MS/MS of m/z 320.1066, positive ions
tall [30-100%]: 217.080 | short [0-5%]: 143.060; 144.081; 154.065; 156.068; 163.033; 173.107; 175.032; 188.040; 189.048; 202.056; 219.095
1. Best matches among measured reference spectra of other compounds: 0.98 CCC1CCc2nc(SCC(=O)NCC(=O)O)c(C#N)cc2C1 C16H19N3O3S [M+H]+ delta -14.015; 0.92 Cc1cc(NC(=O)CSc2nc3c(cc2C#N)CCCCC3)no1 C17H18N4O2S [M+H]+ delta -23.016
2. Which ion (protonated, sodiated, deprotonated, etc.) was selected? [M+H]+
3. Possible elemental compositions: C7H19ClFN7O2S (-0.1 ppm), C15H17N3O3S (+0.8 ppm), C12H15F6NO2 (-4.3 ppm); 32 CHNOPSFCl formulas within 5 ppm
4. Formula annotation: C15H17N3O3S
5. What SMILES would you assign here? C(Sc1nc2c(cc1C#N)CCCCC2)C(=O)NCC(=O)O
6. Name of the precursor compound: ({[(3-cyano-6,7,8,9-tetrahydro-5H-cyclohepta[b]pyridin-2-yl)sulfanyl]acetyl}amino)acetic acid
7. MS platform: Orbitrap ID-X
8. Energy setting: NCE 60
